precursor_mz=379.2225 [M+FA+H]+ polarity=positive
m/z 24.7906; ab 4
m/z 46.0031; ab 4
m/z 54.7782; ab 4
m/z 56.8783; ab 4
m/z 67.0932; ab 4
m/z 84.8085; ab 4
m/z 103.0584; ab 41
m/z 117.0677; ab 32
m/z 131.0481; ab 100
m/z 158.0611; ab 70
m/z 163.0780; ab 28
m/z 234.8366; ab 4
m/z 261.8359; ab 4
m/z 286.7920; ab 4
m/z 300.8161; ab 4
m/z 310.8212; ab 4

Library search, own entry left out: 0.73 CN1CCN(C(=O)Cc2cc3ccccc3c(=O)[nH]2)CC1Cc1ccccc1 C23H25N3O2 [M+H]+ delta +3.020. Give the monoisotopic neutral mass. 332.2100. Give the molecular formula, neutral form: C19H28N2O3. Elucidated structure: COC(=O)c1ccccc1CCC(=O)N1CCCN(C(C)C)CC1. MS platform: Bruker timsTOF Pro 2. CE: 60 eV. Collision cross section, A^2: 186.9.
